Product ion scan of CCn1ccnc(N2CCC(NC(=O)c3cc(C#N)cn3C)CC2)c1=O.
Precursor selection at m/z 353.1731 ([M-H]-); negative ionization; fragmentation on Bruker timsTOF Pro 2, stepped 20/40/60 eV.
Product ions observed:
105.046 : 100 (C6H5N2-), 353.173 : 51 (C18H21N6O2-), 103.031 : 26 (C6H3N2-), 219.088 : 24 (C10H11N4O2-), 91.030 : 14 (C5H3N2-)
Ion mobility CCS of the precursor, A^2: 196.8
